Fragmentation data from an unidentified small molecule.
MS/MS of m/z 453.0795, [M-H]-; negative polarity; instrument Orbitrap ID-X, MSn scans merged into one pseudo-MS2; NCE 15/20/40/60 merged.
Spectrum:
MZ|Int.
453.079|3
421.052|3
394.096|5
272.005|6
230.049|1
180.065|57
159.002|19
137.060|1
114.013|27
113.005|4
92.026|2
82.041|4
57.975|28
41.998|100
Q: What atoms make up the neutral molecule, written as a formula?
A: C20H18N6O3S2
Q: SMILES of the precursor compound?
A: COc1cccc(OC)c1C(=O)NC(=S)Nc1cccc(-c2nn3c(C)nnc3s2)c1
